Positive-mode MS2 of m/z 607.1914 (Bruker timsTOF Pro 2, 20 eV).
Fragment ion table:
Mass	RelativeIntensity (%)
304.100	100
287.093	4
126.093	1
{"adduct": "[2M+H]+", "neutral_mass": "303.0929", "formula": "C16H17NO3S", "precursor_ion": "C32H35N2O6S2+", "fragments": "304.100 C16H18NO3S+", "smiles": "c1cccc2cc(C(=O)N(CC(C)C(=O)O)C3CC3)sc12"}
